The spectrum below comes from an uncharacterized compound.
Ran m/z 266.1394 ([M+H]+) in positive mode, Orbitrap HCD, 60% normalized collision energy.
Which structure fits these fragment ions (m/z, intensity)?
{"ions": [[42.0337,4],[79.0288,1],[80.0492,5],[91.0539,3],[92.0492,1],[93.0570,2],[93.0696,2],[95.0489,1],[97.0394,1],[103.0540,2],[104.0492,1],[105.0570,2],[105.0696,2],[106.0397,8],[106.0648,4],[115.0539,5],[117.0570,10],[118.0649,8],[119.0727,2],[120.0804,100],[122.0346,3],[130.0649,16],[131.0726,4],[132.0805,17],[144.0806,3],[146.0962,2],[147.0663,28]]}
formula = C15H15N5
smiles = N#Cc1cncc(N2CCCC(c3ccncc3)C2)n1
name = 6-[3-(pyridin-4-yl)piperidin-1-yl]pyrazine-2-carbonitrile
